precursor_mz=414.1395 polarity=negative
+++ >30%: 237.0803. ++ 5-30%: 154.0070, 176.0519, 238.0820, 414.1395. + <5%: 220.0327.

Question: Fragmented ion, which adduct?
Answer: [M-H]-
Question: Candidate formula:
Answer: C22H23ClFN3O2
Question: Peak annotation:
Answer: 237.0803 C12H14ClN2O-, 176.0519 C10H7FNO-, 154.0070 C7H5ClNO-
Question: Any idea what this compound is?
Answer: 4-(4-chlorobenzoyl)-N-[(1R,2S)-2-(3-fluorophenyl)cyclopropyl]-1,4-diazepane-1-carboxamide
Question: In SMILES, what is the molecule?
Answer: O=C(NC1CC1c1cccc(F)c1)N1CCCN(C(=O)c2ccc(Cl)cc2)CC1
Question: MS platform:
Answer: Bruker timsTOF Pro 2
Question: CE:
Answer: 20 eV
Question: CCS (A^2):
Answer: 198.7
